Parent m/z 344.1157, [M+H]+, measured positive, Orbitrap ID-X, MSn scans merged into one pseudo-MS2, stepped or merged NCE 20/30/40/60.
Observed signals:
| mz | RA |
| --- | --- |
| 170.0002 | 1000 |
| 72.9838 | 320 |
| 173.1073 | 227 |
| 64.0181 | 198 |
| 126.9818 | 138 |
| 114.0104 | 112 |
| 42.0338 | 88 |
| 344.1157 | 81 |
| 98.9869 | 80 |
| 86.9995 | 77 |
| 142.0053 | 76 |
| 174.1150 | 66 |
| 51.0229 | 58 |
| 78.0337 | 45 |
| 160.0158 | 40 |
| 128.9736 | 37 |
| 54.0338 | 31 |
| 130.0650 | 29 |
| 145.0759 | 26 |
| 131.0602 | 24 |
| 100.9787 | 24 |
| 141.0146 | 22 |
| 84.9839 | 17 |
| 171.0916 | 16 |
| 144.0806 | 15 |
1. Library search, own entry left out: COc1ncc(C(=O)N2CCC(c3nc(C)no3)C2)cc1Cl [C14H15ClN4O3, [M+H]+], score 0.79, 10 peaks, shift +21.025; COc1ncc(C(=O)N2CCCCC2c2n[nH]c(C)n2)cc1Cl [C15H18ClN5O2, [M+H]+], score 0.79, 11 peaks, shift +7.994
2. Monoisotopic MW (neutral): 343.1088
3. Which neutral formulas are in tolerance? C13H23F2NO3S2 (-0.9 ppm), C18H18ClN3O2 (-1.0 ppm), C15H21NO6S (-1.6 ppm), C11H17F4N5OS (-1.7 ppm), C14H19FN3O4P (-3.8 ppm); 33 CHNOPSFCl formulas within 5 ppm
4. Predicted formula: C18H18ClN3O2
5. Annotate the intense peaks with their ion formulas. 174.1150 C11H14N2+; 173.1073 C11H13N2+; 170.0002 C7H5ClNO2+; 142.0053 C6H5ClNO+; 126.9818 C5H2ClNO+; 114.0104 C5H5ClN+; 98.9869 C4H2ClN+; 42.0338 C2H4N+
6. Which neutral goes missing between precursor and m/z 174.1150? C7H5ClNO2
7. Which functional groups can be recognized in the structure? amide; methoxy; aniline nitrogen; benzene ring; pyridine; aryl chloride
8. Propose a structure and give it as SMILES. COc1ncc(C(=O)N2CCN(C3CC3)c3ccccc32)cc1Cl
